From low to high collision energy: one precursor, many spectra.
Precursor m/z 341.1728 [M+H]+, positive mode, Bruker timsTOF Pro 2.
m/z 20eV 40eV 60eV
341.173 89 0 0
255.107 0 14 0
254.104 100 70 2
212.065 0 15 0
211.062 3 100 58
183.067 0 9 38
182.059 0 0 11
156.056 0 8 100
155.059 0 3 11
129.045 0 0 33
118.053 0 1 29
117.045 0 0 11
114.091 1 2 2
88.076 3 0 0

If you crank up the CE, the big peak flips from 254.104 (C13H12N5O+) to 156.056 (C9H6N3+).
{"formula": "C17H20N6O2", "smiles": "N#Cc1cnn(-c2ccc(C(=O)NCCN3CCOCC3)cc2)c1N", "name": "4-(5-amino-4-cyano-1H-pyrazol-1-yl)-N-[2-(morpholin-4-yl)ethyl]benzamide"}
